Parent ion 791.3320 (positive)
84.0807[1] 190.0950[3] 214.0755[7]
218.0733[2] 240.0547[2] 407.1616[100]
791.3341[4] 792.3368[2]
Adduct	[2M+Na]+
Formula	C19H21FN6O2
Groups	urea, benzene ring, pyrazole, aryl fluoride
Name	3-[1-(3-fluorophenyl)-5-methyl-1H-pyrazol-3-yl]-1-[1-(5-methyl-1,2,4-oxadiazol-3-yl)cyclopentyl]urea
Smiles	Cc1nc(C2(NC(=O)Nc3cc(C)n(-c4cccc(F)c4)n3)CCCC2)no1
Instrument	Bruker timsTOF Pro 2
Collision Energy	stepped 20/40/60 eV
Ccs	285.3
